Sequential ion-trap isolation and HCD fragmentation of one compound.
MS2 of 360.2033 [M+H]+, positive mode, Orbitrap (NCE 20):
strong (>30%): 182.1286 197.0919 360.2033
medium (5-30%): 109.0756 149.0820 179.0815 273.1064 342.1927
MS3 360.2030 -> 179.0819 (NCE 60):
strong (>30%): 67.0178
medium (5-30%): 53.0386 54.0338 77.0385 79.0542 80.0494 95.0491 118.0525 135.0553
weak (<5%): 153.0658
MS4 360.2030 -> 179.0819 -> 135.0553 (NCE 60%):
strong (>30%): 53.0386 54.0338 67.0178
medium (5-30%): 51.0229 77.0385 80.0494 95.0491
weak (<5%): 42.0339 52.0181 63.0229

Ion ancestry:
C18H26N5O3+ -(C9H15N3O)-> C9H11N2O2+ -(C2H4O)-> C7H7N2O+
{"formula": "C18H25N5O3", "smiles": "Cc1noc(C2(C)CCN(C(=O)c3n[nH]c4c3CC(C)OC4C)CC2)n1"}
